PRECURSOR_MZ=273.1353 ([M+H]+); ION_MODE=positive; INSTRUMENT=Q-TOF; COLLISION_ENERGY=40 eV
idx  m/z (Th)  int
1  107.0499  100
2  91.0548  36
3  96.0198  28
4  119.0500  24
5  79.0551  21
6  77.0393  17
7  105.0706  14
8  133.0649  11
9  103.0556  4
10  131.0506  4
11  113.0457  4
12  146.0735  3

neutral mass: 272.1273
fragments: 133.0649 C9H9O+; 119.0500 C8H7O+; 107.0499 C7H7O+; 105.0706 C8H9+; 96.0198 C3H2N3O+; 91.0548 C7H7+; 79.0551 C6H7+; 77.0393 C6H5+
formula: C14H16N4O2
rdbe: 9
groups: amide, benzene ring
smiles: O=C(NCc1ccccc1OCC1CC1)c1c[nH]nn1
